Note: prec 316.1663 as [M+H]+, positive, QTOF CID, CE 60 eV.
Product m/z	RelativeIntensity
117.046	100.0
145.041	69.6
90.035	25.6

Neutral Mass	315.1583
Formula	C17H21N3O3
Fragments	145.041 C8H5N2O+; 117.046 C7H5N2+; 90.035 C6H4N+
Smiles	O=C(c1cc2cccnc2[nH]1)N1CC(O)CC2(CCOCC2)C1
Name	2-{1H-pyrrolo[2,3-b]pyridine-2-carbonyl}-9-oxa-2-azaspiro[5.5]undecan-4-ol
